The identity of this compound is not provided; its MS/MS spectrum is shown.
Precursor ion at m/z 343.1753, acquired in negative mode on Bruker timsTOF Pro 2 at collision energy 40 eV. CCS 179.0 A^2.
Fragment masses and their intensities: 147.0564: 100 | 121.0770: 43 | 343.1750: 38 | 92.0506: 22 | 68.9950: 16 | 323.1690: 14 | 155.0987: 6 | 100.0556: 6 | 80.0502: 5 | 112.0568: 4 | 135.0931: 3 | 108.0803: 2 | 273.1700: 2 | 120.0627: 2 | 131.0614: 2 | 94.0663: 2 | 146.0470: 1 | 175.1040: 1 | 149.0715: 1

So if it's [M-H]-, the molecule itself is 343.1753 + 1.0073 = 344.1826 Da.
The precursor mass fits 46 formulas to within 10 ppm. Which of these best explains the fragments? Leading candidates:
C16H23F3N4O +0.5 ppm, 87%
C14H20N10O +1.2 ppm, 77%
C11H21FN10O2 -2.1 ppm, 82%
C13H24N6O5 +5.1 ppm, 77%
The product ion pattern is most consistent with C16H23F3N4O (mass error +0.5 ppm, RDBE 6).
Top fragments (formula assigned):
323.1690 C16H21F2N4O-, loss of hydrogen fluoride (FH)
147.0564 C8H7N2O-, loss of C8H15F3N2
121.0770 C7H9N2-, loss of C9H13F3N2O
92.0506 C6H6N-, loss of C10H16F3N3O
68.9950 CF3-, loss of C15H22N4O
Proposed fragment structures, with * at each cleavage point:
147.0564 *C(=O)Nc1cc(C)ncc1C
121.0770 *Nc1cc(C)ncc1C
68.9950 *C(F)(F)F
Compound: N-(2,5-dimethylpyridin-4-yl)-6-methyl-4-(2,2,2-trifluoroethyl)-1,4-diazepane-1-carboxamide. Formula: C16H23F3N4O. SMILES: Cc1cc(NC(=O)N2CCN(CC(F)(F)F)CC(C)C2)c(C)cn1.
